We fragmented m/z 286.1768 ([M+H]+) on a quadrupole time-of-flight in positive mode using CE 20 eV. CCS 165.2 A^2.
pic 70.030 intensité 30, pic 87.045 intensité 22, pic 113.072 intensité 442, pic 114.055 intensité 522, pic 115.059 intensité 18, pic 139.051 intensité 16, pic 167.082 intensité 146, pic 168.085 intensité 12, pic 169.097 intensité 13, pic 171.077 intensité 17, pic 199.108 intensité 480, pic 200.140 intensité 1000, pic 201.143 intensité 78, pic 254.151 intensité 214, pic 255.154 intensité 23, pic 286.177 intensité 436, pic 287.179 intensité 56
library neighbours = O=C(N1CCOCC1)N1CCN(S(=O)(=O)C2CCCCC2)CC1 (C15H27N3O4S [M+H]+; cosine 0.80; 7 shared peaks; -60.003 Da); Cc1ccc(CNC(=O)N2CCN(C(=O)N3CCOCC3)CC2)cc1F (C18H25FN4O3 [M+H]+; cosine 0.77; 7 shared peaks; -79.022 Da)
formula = C13H23N3O4
fragments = 254.151 C12H20N3O3+, 200.140 C9H18N3O2+, 199.108 C9H15N2O3+, 167.082 C8H11N2O2+, 114.055 C5H8NO2+, 113.072 C5H9N2O+, 70.030 C3H4NO+
neutral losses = CH4O (methanol) to 254.151, C4H9NO (morpholine) to 199.108
smiles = COCCC(=O)N1CCN(C(=O)N2CCOCC2)CC1
